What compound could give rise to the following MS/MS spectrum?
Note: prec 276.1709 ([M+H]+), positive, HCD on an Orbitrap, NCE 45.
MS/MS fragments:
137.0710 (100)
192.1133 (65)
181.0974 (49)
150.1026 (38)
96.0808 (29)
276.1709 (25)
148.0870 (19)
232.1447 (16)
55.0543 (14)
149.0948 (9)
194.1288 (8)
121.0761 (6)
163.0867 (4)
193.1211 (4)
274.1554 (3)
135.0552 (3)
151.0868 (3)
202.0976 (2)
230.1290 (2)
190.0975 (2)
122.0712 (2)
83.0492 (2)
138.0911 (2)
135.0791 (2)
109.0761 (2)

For [M+H]+ the neutral molecule weighs 276.1709 - 1.0073 = 275.1636.
Neutral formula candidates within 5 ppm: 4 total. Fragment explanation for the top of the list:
C15H21N3O2 +0.9 ppm, 100%
C8H21N9S -1.6 ppm, 27%
C10H22ClN7 +4.0 ppm, 16%
With C15H21N3O2, the peak at m/z 137.0710 becomes C7H9N2O+; with C8H21N9S it stays unassigned.
The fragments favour C15H21N3O2 (+0.9 ppm; RDBE 7).
Formulas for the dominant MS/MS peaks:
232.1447 C13H18N3O+, loss of C2H4O
194.1288 C10H16N3O+, loss of C5H6O
192.1133 C10H14N3O+, loss of C5H8O
150.1026 C8H12N3+, loss of C7H10O2
149.0948 C8H11N3+, loss of C7H11O2
148.0870 C8H10N3+, loss of C7H12O2
137.0710 C7H9N2O+, loss of C8H13NO
96.0808 C6H10N+, loss of C9H12N2O2
55.0543 C4H7+, loss of C11H15N3O2
Structure: CN(C(=O)CC1CC1)c1ccc(N2CCOCC2)nc1 (C15H21N3O2).
